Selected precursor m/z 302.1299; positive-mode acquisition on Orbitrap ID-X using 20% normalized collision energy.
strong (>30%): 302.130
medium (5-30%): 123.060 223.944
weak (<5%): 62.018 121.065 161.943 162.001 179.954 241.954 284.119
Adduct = [M+H]+
Formula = C16H16FN3O2
Smiles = O=C(NCCc1ccc(F)cc1)c1cc2c(nn1)CCOC2
